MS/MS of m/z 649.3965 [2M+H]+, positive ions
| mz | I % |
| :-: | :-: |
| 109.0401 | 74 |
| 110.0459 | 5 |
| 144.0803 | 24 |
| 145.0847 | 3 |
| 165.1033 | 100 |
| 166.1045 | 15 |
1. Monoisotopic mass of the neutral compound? 324.1950
2. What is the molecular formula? C19H24N4O
3. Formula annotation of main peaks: 165.1033 C9H13N2O+; 144.0803 C10H10N+; 109.0401 C5H5N2O+
4. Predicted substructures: amide; benzene ring; indole; pyrazole
5. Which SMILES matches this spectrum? c1nn(C(C)CC)c(C)c1C(=O)NCCc1c[nH]c2ccccc12
6. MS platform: Bruker timsTOF Pro 2
7. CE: 60 eV
8. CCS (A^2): 249.1
